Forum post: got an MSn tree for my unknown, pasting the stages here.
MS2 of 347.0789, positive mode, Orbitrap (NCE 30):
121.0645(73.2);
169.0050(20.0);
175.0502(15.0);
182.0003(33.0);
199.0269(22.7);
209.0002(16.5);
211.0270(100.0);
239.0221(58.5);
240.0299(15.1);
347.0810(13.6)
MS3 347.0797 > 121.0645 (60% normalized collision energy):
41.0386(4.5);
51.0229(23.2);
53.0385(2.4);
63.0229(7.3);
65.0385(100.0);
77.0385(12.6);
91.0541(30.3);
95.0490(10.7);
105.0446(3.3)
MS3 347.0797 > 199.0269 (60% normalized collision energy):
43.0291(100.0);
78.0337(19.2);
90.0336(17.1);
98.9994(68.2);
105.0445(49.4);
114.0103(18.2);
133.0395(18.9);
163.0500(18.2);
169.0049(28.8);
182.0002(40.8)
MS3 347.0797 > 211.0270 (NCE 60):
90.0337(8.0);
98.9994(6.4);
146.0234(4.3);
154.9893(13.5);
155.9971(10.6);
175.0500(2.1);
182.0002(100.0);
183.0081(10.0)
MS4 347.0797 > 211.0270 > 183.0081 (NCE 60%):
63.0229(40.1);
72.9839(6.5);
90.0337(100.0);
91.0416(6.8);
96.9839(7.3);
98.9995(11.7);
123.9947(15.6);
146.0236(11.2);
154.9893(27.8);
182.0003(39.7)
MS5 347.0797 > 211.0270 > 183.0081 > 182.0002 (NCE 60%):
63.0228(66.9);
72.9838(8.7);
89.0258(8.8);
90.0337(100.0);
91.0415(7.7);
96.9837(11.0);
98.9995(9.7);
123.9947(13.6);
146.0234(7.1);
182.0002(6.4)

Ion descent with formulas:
C17H16ClN2O4+ -(C9H7ClN2O3)-> C8H9O+
C17H16ClN2O4+ -(C9H8O2)-> C8H8ClN2O2+
C17H16ClN2O4+ -(C8H8O2)-> C9H8ClN2O2+ -(CH2N)-> C8H6ClNO2+ -(H)-> C8H5ClNO2+
Q: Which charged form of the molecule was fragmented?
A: [M+H]+
Q: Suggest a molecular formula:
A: C17H15ClN2O4
Q: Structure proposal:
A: N(=Cc1cc2c(cc1Cl)OCO2)NC(=O)COc1ccc(C)cc1
